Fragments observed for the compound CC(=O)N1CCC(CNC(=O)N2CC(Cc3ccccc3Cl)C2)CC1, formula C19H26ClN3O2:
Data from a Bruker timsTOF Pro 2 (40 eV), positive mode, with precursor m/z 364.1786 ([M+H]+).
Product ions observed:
          mz    Abundance   assignment
      98.097          223      C6H12N+
     125.016          999      C7H6Cl+
     129.070          109       C10H9+
     130.078          183      C10H10+
     140.108           24     C8H14NO+
     141.103          649    C7H13N2O+
     165.047          200    C10H10Cl+
     182.073           66   C10H13ClN+
     183.113          336   C9H15N2O2+
